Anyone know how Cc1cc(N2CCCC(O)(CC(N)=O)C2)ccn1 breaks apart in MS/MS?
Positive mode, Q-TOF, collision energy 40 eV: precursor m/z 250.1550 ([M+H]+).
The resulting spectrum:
+++ (> 30 %) | 191.1185 [C11H15N2O+]
++ (5–30 %) | 121.0773 [C7H9N2+]	135.0923 [C8H11N2+]	163.0874 [C9H11N2O+]
+ (≤ 5 %) | 163.1235 [C10H15N2+]
